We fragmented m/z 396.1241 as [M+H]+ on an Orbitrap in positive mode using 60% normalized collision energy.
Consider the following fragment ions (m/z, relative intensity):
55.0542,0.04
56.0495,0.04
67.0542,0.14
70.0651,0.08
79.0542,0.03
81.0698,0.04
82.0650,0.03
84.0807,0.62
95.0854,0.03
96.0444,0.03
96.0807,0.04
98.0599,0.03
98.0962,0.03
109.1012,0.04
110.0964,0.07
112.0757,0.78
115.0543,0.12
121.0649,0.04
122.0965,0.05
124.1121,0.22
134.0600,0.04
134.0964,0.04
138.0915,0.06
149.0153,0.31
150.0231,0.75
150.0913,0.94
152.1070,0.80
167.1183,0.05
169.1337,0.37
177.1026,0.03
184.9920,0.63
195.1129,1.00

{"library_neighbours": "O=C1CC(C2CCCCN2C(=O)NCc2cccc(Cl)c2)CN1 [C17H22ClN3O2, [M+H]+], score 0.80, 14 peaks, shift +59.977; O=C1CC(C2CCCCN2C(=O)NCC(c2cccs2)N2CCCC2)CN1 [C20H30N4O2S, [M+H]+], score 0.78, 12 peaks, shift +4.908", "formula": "C19H23Cl2N3O2", "fragments": "195.1129 C10H15N2O2+, 184.9920 C9H7Cl2+, 169.1337 C9H17N2O+, 152.1070 C9H14NO+, 150.0913 C9H12NO+, 150.0231 C9H7Cl+, 112.0757 C6H10NO+, 84.0807 C5H10N+", "rdbe": "9", "smiles": "O=C1CC(C2CCCCN2C(=O)NC2CCc3c2ccc(Cl)c3Cl)CN1"}
